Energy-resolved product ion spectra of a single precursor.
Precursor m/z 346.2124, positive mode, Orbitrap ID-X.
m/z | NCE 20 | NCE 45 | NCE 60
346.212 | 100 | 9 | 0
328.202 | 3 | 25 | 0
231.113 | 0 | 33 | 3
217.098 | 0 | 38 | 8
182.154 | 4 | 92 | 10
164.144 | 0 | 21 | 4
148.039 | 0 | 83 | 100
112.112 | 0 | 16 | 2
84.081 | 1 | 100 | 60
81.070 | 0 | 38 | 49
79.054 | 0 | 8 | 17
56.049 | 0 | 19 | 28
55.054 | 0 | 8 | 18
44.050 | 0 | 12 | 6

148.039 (C8H6NO2+) becomes the base peak at high energy, while 346.212 (C19H28N3O3+) holds that role at low energy.
Adduct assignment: [M+H]+. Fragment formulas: 328.202 C19H26N3O2+, 231.113 C13H15N2O2+, 217.098 C12H13N2O2+, 182.154 C11H20NO+, 164.144 C11H18N+, 148.039 C8H6NO2+, 112.112 C7H14N+, 84.081 C5H10N+. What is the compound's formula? C19H27N3O3. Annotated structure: NC(=O)c1cccc(C(=O)NC2CCN(C3CCCCC3O)CC2)c1.
